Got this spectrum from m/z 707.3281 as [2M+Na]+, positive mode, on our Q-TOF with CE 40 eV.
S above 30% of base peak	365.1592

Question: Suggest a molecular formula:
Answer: C18H22N4O3
Question: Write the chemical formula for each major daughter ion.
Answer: 365.1592 C18H22N4NaO3+
